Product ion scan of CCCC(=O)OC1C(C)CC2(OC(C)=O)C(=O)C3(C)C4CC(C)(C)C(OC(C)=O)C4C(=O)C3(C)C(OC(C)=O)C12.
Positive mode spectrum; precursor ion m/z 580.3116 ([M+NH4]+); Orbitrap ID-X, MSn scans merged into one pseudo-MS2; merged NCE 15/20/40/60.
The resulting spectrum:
large [>30%]: 277.1592	295.1697	313.1804	355.1907	373.2015	443.2432 | medium [5-30%]: 191.1069	503.2640
